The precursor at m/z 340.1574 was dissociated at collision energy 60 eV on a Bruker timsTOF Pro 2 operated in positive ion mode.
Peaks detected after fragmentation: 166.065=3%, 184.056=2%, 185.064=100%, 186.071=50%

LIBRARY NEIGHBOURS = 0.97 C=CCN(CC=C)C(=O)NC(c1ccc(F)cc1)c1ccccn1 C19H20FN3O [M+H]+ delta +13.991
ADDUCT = [M+H]+
NEUTRAL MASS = 339.1495
FORMULA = C18H18FN5O
SMILES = Cc1nn(C)cc1NC(=O)NC(c1cccc(F)c1)c1ccccn1
NAME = 3-(1,3-dimethyl-1H-pyrazol-4-yl)-1-[(3-fluorophenyl)(pyridin-2-yl)methyl]urea
